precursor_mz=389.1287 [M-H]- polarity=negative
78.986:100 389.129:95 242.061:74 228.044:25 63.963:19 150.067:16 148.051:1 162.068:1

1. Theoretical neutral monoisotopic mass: 390.1362
2. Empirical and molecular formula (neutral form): C18H22N4O4S
3. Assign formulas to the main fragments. 242.061 C9H12N3O3S-; 228.044 C8H10N3O3S-; 78.986 CH3O2S-
4. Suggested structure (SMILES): C1c2ncn(CC(=O)NCc3ccccc3C)c(=O)c2CCN1S(C)(=O)=O
5. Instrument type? Bruker timsTOF Pro 2
6. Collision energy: 20/40/60 eV combined
7. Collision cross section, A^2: 190.8
